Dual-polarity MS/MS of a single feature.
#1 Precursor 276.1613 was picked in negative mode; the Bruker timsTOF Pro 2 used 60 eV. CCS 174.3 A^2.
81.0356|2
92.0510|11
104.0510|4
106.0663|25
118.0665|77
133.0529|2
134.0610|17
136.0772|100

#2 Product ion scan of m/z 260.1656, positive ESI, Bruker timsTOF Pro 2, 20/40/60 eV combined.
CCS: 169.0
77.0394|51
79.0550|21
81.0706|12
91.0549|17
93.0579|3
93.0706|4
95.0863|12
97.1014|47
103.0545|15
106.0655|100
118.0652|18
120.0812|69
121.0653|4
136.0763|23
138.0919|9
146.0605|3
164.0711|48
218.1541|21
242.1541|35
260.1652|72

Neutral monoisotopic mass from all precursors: 277.1686 from 276.1613 as [M-H]-; 277.1689 from 260.1656 as [M+H-H2O]+.
- Based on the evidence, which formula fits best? C16H23NO3
- Major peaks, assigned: from the [M+H-H2O]+ precursor, 164.0711 C9H10NO2+; 120.0812 C8H10N+; 106.0655 C7H8N+; 97.1014 C7H13+; 77.0394 C6H5+
- Write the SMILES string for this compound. O=C(CC1(O)CCCCC1)Nc1ccc(CCO)cc1
